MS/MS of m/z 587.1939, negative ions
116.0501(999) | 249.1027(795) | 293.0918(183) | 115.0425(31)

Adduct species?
[2M-H]-
Monoisotopic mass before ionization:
294.1004
Elemental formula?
C17H14N2O3
Which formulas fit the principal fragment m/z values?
293.0918 C17H13N2O3-; 249.1027 C16H13N2O-; 116.0501 C8H6N-; 115.0425 C8H5N-
SMILES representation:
Cc1ccc(C(=O)O)cc1NC(=O)c1ccc2cc[nH]c2c1
MS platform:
Bruker timsTOF Pro 2
Energy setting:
60 eV
Collision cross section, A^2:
251.1
